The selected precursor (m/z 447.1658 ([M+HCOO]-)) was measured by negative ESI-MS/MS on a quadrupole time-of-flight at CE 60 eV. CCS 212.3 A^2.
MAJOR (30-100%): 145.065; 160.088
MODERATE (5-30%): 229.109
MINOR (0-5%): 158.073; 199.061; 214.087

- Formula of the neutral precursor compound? C21H21F3N4O
- Interpreted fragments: 229.109 C12H13N4O-, 160.088 C9H10N3-
- How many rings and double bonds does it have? 12
- Canonical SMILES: Cc1nc2c(cc1C(=O)NC1CC(c3ccc(C(F)(F)F)cc3)C1)c(C)nn2C
